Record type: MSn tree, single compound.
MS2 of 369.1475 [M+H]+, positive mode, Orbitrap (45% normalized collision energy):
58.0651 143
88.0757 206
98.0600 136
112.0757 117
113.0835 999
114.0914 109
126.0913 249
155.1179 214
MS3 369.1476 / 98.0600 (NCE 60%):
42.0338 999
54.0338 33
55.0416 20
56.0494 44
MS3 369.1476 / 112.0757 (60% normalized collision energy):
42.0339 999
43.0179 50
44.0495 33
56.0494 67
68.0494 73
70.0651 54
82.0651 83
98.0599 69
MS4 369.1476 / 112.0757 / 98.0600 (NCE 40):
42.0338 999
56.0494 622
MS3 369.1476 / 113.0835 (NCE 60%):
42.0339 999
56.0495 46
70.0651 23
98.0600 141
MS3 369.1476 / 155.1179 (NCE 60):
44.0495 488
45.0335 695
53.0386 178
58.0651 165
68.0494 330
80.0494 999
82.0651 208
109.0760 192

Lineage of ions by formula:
C17H25N2O5S+, minus C12H17NO4S gives C5H8NO+
C17H25N2O5S+, minus C11H15NO4S gives C6H10NO+, minus CH2 gives C5H8NO+
C17H25N2O5S+, minus C11H14NO4S gives C6H11NO+
C17H25N2O5S+, minus C9H10O4S gives C8H15N2O+
Formula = C17H24N2O5S
Smiles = Cc1cc(S(=O)(=O)N2CCC3OCCN(C)C3C2)cc(C(=O)O)c1C
